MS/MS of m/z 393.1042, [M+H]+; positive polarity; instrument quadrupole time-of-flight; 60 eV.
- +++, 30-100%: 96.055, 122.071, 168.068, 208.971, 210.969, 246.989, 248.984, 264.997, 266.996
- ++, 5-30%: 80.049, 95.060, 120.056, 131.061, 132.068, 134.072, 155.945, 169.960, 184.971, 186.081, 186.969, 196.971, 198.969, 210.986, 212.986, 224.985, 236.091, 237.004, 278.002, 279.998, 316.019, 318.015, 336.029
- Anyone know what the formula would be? C16H21BrN6O
- Fragment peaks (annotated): 264.997 C11H10BrN2O+; 246.989 C11H8BrN2+; 208.971 C8H6BrN2+; 122.071 C6H8N3+; 96.055 C4H6N3+
- Can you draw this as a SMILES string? c1nc(C(N)=O)c(N2CCCC(c3nncn3C(C)C)C2)cc1Br
